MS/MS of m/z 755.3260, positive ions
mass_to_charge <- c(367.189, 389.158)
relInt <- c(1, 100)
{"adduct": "[2M+Na]+", "formula": "C20H22N4O3", "instrument": "Bruker timsTOF Pro 2", "collision_energy": "20/40/60 eV combined", "ccs": "275.1"}
